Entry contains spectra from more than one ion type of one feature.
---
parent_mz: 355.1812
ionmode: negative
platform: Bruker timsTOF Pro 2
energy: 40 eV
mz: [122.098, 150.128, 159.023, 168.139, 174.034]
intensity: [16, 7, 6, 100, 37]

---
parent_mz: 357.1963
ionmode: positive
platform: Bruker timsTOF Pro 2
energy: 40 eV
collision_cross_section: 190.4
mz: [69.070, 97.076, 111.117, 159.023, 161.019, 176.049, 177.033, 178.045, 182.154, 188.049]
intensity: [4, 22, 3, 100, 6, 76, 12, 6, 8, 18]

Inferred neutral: 356.1885 from 355.1812 as [M-H]-; 356.1890 from 357.1963 as [M+H]+
Question: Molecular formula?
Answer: C16H28N4O3S
Question: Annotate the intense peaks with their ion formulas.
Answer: from the [M-H]- precursor, 174.034 C5H8N3O2S-; 168.139 C10H18NO-; 159.023 C5H7N2O2S-; 150.128 C10H16N-; 122.098 C8H12N-
Question: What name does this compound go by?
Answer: N-(2-cyclohexylethyl)-3-(1,2-dimethyl-1H-imidazole-4-sulfonamido)propanamide
Question: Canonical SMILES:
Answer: Cc1nc(S(=O)(=O)NCCC(=O)NCCC2CCCCC2)cn1C
